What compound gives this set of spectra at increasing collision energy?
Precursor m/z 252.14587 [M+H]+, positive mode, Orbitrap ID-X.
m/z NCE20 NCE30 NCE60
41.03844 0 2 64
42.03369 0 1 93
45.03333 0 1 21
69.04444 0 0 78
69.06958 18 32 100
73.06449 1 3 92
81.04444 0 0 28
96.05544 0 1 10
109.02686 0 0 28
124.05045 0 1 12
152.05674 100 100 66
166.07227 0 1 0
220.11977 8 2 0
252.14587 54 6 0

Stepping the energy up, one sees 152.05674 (C5H6N5O+) lose its lead to 69.06958 (C5H9+).
1. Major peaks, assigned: 152.05674 C5H6N5O+, 73.06449 C4H9O+, 69.06958 C5H9+, 41.03844 C3H5+
2. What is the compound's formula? C11H17N5O2
3. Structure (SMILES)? COC(C)(C)CCn1cnc2c(nnn2C)c1=O
